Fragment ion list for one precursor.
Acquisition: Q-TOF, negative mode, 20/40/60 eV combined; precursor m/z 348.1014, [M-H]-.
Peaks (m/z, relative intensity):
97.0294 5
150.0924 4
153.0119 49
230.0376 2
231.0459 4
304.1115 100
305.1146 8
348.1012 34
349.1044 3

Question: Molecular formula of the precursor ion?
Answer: C18H19ClNO4-
Question: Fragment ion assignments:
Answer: 304.1115 C17H19ClNO2-, 153.0119 C8H6ClO-, 97.0294 C5H5O2-
Question: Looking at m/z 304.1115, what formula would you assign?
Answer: C17H19ClNO2-
Question: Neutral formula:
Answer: C18H20ClNO4
Question: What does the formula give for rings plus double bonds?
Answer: 9
Question: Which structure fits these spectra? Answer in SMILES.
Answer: CC1(C)COC(c2cccc(Cl)c2)CN1Cc1ccc(C(=O)O)o1
